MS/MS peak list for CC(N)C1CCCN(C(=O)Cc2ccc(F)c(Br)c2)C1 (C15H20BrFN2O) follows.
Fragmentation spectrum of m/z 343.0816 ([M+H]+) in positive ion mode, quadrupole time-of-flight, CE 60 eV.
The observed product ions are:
186.956(100) <C7H5BrF+>|112.113(25) <C7H14N+>|108.038(26) <C7H5F+>|107.030(6) <C7H4F+>|84.081(15) <C5H10N+>|83.073(4) <C5H9N+>|82.065(4) <C5H8N+>|70.066(3) <C4H8N+>|68.050(3) <C4H6N+>
